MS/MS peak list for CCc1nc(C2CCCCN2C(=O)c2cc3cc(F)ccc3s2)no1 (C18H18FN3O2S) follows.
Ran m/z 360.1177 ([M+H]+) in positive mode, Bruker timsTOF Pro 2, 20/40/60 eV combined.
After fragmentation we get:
# TALL [> 30 %]
178.9969
# MEDIUM [5–30 %]
107.0298,151.0020,262.0702
# SHORT [≤ 5 %]
304.0924,360.1188
CCS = 182.0
